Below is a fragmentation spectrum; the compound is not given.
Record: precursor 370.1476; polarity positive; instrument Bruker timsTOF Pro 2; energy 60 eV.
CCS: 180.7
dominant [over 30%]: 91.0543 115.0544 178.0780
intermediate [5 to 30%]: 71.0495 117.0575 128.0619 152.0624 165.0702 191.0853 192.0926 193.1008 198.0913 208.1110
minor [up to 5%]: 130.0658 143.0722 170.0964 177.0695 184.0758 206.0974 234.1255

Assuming [M+H]+, what neutral mass results? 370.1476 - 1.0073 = 369.1403 Da.
For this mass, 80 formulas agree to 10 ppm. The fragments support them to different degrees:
C19H17F2N5O +0.6 ppm, 100%
C12H25FN5O3PS +0.9 ppm, 96%
C21H23NO3S +1.2 ppm, 100%
C21H21ClFN3 -1.3 ppm, 96%
C22H16FN5 +3.7 ppm, 96%
While C21H23NO3S and C19H17F2N5O explain an equal share of the peaks, the assignment goes to C21H23NO3S (+1.2 ppm, RDBE 11).
Consistent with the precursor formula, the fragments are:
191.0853 C15H11+, loss of C6H13NO3S
178.0780 C14H10+, loss of C7H14NO3S
165.0702 C13H9+, loss of C8H15NO3S
115.0544 C9H7+, loss of C12H17NO3S
91.0543 C7H7+, loss of C14H17NO3S; benzyl/tropylium
Structural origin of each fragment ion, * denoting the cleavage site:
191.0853 *Cc1ccccc1C(C*)c1ccccc1
165.0702 *c1ccccc1C(*)c1ccccc1
ID: c12ccccc1C(c1ccccc1)CN(C(=O)C1(S(C)(=O)=O)CCC1)C2  FORMULA: C21H23NO3S
